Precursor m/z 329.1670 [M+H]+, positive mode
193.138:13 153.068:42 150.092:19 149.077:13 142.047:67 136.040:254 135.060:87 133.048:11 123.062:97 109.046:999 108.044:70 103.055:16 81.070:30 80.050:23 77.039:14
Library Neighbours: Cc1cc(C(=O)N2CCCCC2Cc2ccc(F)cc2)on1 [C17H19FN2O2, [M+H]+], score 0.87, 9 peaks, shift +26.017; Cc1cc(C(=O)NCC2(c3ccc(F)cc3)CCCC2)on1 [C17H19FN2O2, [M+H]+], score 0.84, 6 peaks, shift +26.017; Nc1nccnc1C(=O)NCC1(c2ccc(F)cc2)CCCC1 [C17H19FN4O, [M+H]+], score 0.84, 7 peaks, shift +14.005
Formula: C19H21FN2O2
Fragments: 136.040 C7H6NO2+; 123.062 C8H8F+; 109.046 C7H6F+
Smiles: CC1(Cc2ccc(F)cc2)CCCN1Cc1cncc(C(=O)O)c1
Instrument: Bruker timsTOF Pro 2
Collision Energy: 40 eV
Ccs: 173.7
